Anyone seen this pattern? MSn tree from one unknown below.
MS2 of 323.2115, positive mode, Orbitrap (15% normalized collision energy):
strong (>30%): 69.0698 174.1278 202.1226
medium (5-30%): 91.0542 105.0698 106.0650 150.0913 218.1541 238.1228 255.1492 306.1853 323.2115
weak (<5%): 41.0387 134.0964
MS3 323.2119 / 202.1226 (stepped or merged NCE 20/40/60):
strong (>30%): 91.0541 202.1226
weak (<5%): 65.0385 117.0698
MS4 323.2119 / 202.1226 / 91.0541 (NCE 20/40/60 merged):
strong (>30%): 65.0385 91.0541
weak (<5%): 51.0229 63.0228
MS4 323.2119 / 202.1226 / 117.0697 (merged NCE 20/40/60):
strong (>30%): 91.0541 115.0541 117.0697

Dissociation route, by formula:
C21H27N2O+, minus C8H11N gives C13H16NO+, minus C6H9NO gives C7H7+
C21H27N2O+, minus C8H11N gives C13H16NO+, minus C4H7NO gives C9H9+
- Which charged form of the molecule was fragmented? [M+H]+
- What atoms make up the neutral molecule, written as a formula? C21H26N2O
- Which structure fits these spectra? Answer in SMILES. CC(C1CC1)N(Cc1ccccc1)C(=O)CC(N)c1ccccc1
